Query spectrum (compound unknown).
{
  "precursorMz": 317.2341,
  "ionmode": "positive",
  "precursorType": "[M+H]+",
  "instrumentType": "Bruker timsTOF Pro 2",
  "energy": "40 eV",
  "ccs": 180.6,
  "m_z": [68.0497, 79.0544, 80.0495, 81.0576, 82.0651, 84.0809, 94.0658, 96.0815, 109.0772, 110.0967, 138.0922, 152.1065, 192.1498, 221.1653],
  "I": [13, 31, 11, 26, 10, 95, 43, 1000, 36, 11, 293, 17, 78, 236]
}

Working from [M+H]+: M = 317.2341 - 1.0073 = 316.2268 Da.
With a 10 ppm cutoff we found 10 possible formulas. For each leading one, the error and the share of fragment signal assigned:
C18H28N4O +1.6 ppm, 100%
C15H29FN4O2 -2.0 ppm, 83%
C16H33N2O2P -3.6 ppm, 88%
C11H25FN10 +6.5 ppm, 85%
The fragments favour C18H28N4O (+1.6 ppm; RDBE 7).
Here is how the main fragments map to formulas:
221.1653 C13H21N2O+, loss of C5H8N2
192.1498 C11H18N3+, loss of C7H11NO
138.0922 C8H12NO+, loss of C10H17N3
109.0772 C6H9N2+, loss of C12H20N2O
96.0815 C6H10N+, loss of C12H19N3O
94.0658 C6H8N+, loss of C12H21N3O
84.0809 C5H10N+, loss of C13H19N3O
79.0544 C6H7+, loss of C12H22N4O
Thus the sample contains 5-tert-butyl-2-({2-[(3,5-dimethyl-1H-pyrazol-1-yl)methyl]pyrrolidin-1-yl}methyl)-1,3-oxazole (C18H28N4O), drawn as Cc1cc(C)n(CC2CCCN2Cc2ncc(C(C)(C)C)o2)n1.
